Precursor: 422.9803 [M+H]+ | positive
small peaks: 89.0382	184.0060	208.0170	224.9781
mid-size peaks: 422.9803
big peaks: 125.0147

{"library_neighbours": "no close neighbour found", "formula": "C16H11ClN4O2S3", "smiles": "O=S1(=O)N=C(Nc2nnc(SCc3ccccc3Cl)s2)c2ccccc21", "instrument": "Orbitrap ID-X", "collision_energy": "NCE 20/30/60 merged"}
